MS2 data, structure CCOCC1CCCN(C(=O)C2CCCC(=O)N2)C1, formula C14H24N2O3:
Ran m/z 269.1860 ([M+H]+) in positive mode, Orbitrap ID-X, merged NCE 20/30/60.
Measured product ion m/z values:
strong (>30%): 55.0176 98.0598 144.1381 269.1861
medium (5-30%): 44.0493 55.0540 70.0648 98.0961 223.1444
weak (<5%): 69.0695
